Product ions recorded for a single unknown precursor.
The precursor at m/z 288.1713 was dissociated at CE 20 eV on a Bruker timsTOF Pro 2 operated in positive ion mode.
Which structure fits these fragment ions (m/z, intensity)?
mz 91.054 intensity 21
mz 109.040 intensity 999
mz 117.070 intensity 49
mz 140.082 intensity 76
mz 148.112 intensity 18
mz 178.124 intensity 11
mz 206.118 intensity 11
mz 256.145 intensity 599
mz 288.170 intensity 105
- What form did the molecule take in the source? [M+H]+
- What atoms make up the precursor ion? C16H22N3O2+
- Annotate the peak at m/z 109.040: C5H5N2O+
- Diagnostic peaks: 91.054 = benzyl/tropylium
- Molecular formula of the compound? C16H21N3O2
- Unsaturation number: 8
- Groups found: amide; methoxy; benzene ring; pyrazole
- Assigned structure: COCC(Cc1ccccc1)N(C)C(=O)c1cnn(C)c1
